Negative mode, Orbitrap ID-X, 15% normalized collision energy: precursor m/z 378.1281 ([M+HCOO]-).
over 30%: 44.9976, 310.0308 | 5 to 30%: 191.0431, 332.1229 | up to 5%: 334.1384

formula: C14H18F3N3O3
smiles: C(NC(=O)C(C)n1nc(C(F)(F)F)ccc1=O)C1CCOCC1
